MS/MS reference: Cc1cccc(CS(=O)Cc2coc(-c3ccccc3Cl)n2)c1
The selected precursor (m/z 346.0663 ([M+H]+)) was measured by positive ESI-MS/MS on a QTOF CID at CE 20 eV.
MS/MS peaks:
large:
105.0708 [C8H9+]; 137.0429 [C8H9S+]; 192.0220 [C10H7ClNO+]; 193.0296
medium:
137.0161; 138.9956; 164.0271 [C9H7ClN+]; 346.0682 [C18H17ClNO2S+]
